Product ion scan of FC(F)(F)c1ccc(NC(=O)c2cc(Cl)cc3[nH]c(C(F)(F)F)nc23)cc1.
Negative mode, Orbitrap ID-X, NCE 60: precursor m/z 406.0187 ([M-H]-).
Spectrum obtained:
161.0217 2
183.0170 58
218.9936 100
406.0175 4
